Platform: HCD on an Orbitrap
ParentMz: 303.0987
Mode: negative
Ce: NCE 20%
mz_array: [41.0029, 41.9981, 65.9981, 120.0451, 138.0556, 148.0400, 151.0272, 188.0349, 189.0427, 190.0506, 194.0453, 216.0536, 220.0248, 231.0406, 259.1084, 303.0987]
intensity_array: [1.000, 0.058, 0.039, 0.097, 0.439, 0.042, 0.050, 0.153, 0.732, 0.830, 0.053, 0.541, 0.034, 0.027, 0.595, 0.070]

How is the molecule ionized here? [M-H]-. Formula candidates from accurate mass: C15H16N2O5 (+0.2 ppm), C13H18F2N2O2S (+0.9 ppm), C8H19ClF2N6S (+3.7 ppm); 23 CHNOPSFCl formulas within 5 ppm. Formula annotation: C15H16N2O5. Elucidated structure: CC(C)c1cc(C(=O)N2CCc3occc3C2C(=O)O)on1.
